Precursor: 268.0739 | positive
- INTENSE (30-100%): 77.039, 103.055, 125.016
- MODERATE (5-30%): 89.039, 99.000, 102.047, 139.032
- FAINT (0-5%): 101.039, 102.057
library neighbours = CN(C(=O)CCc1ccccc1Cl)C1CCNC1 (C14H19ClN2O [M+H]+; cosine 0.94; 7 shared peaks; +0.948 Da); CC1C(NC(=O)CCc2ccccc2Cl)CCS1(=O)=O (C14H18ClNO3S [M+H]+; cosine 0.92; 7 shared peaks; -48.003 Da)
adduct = [M+H]+
formula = C13H14ClNO3
precursor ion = C13H15ClNO3+
fragments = 125.016 C7H6Cl+, 103.055 C8H7+, 77.039 C6H5+
smiles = O=C(CCc1ccccc1Cl)NC1(C(=O)O)CC1
instrument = Bruker timsTOF Pro 2
collision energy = 60 eV
ccs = 152.1
